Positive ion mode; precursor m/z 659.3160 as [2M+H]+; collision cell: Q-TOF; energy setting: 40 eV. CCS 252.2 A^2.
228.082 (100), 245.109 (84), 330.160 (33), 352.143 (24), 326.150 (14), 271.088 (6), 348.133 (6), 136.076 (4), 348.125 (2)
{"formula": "C18H20FN3O2", "fragments": "271.088 C15H12FN2O2+; 228.082 C14H11FNO+", "rdbe": "10", "groups": "amide; urea; benzene ring; aryl fluoride", "smiles": "CC(C)NC(=O)NCc1cccc(NC(=O)c2cccc(F)c2)c1", "name": "3-fluoro-N-[3-({[(propan-2-yl)carbamoyl]amino}methyl)phenyl]benzamide"}
